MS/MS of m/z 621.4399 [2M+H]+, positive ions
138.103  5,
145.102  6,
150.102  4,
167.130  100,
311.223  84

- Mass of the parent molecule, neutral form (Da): 310.2157
- Proposed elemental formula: C19H26N4
- Annotate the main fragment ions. 311.223 C19H27N4+, 167.130 C8H15N4+, 150.102 C8H12N3+, 145.102 C11H13+, 138.103 C7H12N3+
- Structure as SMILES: c1ccc2c(c1)CCCCC2NCc1nnc2n1CCCCC2
- Which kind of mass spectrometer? Bruker timsTOF Pro 2
- Collision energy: 40 eV
- CCS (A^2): 253.8
